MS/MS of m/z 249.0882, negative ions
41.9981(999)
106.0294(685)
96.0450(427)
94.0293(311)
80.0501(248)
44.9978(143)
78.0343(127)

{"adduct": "[M-H]-", "candidate_formulas": "C12H14N2O4 (+0.5 ppm), C10H16F2N2OS (+1.3 ppm), C7H15ClN6O2 (+3.9 ppm), C9H15FN2O5 (-4.1 ppm); 6 CHNOPSFCl formulas within 5 ppm", "formula": "C12H14N2O4", "smiles": "c1(C(=O)N2CCC(C(=O)O)C2)cccnc1OC", "instrument": "Orbitrap ID-X", "collision_energy": "NCE 60"}
